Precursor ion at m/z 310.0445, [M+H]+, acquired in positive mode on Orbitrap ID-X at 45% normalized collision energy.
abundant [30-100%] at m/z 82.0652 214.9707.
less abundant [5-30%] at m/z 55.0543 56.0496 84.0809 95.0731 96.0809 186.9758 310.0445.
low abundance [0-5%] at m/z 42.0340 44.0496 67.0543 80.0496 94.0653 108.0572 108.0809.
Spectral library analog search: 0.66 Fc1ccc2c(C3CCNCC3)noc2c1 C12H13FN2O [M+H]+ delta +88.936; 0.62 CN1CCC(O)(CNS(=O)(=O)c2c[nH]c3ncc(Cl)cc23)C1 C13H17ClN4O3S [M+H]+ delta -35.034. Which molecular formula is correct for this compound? C14H16BrNO2. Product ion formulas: 84.0809 C5H10N+; 82.0652 C5H8N+; 56.0496 C3H6N+; 55.0543 C4H7+. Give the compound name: Brofaromine. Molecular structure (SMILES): COc1cc(Br)c2oc(C3CCNCC3)cc2c1.
